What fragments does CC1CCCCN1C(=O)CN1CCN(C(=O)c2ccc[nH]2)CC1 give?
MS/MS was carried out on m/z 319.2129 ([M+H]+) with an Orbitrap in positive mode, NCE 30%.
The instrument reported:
99.0915:715 192.1130:816 226.1913:999 252.1706:26 319.2125:37
